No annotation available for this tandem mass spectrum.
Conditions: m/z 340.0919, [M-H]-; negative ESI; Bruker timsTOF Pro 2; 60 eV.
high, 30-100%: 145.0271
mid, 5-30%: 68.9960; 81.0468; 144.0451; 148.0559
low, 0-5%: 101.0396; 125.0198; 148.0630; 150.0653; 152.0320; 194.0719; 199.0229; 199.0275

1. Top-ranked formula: C15H14F3N3O3
2. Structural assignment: c1cccc(C(F)(F)F)c1C(C)NC(=O)c1c(C(=O)O)cnn1C
